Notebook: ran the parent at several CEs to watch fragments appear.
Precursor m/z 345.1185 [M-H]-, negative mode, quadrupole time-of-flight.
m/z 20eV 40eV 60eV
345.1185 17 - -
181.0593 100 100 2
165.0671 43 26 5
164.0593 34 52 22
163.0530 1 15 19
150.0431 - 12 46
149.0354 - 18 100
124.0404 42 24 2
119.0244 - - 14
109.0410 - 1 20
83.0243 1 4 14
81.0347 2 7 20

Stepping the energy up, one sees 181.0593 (C6H8F3N2O-) lose its lead to 149.0354 (C7H5N2O2-).
Exercise: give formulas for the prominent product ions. 181.0593 C6H8F3N2O-; 165.0671 C8H9N2O2-; 164.0593 C8H8N2O2-; 150.0431 C7H6N2O2-; 149.0354 C7H5N2O2-; 124.0404 C6H6NO2-; 119.0244 C6H3N2O-; 109.0410 C5H5N2O-
Empirical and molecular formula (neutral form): C14H17F3N4O3
What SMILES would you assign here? Cc1noc(C2CC2)c1NC(=O)N1CC(=O)N(CCC(F)(F)F)C1
Identified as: N-(5-cyclopropyl-3-methyl-1,2-oxazol-4-yl)-4-oxo-3-(3,3,3-trifluoropropyl)imidazolidine-1-carboxamide
